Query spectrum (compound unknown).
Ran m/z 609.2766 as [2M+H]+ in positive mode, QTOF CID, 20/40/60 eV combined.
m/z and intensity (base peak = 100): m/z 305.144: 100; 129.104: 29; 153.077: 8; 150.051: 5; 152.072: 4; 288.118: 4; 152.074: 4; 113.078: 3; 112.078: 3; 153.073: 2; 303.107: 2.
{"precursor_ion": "C30H35F2N8O4+", "fragments": "129.104 C6H13N2O+; 112.078 C6H10NO+", "formula": "C15H17FN4O2", "rdbe": "9", "smiles": "C1C(C(N)=O)CCCN1C(=O)CNc1ccc(F)c(C#N)c1", "name": "1-{2-[(3-cyano-4-fluorophenyl)amino]acetyl}piperidine-3-carboxamide"}
